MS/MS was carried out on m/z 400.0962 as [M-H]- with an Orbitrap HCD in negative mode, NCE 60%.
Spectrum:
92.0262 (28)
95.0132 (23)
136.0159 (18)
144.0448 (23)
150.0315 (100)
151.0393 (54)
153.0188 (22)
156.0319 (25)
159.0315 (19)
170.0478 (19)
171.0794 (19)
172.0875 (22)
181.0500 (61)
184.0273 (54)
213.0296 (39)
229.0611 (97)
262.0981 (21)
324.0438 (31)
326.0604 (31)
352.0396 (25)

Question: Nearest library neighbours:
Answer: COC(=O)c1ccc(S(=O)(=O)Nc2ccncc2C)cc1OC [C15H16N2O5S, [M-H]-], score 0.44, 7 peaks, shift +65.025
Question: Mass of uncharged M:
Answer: 401.1045
Question: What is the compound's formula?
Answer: C19H19N3O5S
Question: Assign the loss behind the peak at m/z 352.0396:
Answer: C2H8O
Question: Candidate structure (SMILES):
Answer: COC(=O)c1ccc(S(=O)(=O)Nc2cc(C)nn2-c2ccccc2)cc1OC
